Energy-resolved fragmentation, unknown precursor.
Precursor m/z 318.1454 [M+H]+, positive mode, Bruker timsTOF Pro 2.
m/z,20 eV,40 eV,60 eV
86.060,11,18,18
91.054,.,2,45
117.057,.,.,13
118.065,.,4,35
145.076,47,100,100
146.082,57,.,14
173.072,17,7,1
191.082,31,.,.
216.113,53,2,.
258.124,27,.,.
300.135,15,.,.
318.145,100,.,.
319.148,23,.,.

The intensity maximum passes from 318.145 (C16H20N3O4+) at low energy to 145.076 (C9H9N2+) at high energy.
fragments: 300.135 C16H18N3O3+; 258.124 C14H16N3O2+; 216.113 C12H14N3O+; 173.072 C10H9N2O+; 146.082 C6H12NO3+; 145.076 C9H9N2+; 86.060 C4H8NO+
formula: C16H19N3O4
smiles: Cn1nc(CC(=O)N2CCOCC2CC(=O)O)c2ccccc21
